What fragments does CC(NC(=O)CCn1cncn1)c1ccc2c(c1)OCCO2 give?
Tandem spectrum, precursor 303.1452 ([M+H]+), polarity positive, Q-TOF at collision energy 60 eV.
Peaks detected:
65.0387;59 77.0390;46 79.0545;54 91.0543;1000 107.0494;130 115.0545;41 117.0699;62 119.0492;211 163.0756;359
Collision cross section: 164.2
